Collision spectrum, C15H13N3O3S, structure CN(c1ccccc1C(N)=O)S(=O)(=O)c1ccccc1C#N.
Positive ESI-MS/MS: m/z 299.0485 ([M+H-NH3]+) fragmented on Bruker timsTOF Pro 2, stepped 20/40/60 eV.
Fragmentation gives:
77.0382 16
102.0340 9
104.0496 26
105.0338 6
105.0570 15
132.0446 19
192.0682 6
220.0624 5
235.0866 7
299.0487 100
CCS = 159.8
